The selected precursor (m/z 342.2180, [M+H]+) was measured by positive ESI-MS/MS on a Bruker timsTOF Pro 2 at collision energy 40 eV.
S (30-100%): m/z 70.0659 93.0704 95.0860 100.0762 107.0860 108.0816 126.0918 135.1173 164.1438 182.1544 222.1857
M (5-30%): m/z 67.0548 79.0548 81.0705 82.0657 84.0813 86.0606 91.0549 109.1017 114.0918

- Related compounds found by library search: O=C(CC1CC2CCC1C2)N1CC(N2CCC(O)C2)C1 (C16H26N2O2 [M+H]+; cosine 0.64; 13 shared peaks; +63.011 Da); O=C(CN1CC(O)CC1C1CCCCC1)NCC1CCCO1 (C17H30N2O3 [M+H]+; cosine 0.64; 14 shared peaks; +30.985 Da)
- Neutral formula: C20H27N3O2
- Which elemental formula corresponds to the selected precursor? C20H28N3O2+
- What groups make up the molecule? tertiary amine; nitrile; pyridine; pyrrolidine
- Suggested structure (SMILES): N#Cc1ccc(OC2CCN(CC3CCC4(CCCCC4)O3)C2)nc1
